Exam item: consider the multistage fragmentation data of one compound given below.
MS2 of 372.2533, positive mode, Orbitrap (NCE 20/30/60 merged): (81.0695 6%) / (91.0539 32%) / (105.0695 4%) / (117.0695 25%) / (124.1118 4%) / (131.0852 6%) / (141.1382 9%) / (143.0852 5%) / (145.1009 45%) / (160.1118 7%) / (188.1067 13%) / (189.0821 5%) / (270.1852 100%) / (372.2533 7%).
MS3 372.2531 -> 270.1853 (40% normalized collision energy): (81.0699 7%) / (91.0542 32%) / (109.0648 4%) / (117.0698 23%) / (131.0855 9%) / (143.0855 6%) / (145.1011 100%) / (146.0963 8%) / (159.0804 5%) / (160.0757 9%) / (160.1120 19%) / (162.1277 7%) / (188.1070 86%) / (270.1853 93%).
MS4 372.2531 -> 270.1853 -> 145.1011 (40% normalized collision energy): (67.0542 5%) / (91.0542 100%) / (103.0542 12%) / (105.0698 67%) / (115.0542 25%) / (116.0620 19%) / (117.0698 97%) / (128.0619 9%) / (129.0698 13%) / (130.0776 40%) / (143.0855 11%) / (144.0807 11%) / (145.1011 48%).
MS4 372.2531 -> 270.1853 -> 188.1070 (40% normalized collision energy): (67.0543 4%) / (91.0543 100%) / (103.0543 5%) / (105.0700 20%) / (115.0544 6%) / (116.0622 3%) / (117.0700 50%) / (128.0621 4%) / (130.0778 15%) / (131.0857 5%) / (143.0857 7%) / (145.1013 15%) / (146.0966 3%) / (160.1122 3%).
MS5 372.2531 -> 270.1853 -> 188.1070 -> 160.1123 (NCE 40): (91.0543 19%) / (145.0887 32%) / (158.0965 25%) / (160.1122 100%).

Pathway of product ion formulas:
C23H34NO3+ -(C5H10O2)-> C18H24NO+ -(C7H11NO)-> C11H13+
C23H34NO3+ -(C5H10O2)-> C18H24NO+ -(C6H10)-> C12H14NO+ -(CO)-> C11H14N+
adduct: [M+H]+
formula: C23H33NO3
smiles: O=C(C1CCC(OCC2CCCO2)CC1)N1CCC(c2ccccc2)CC1
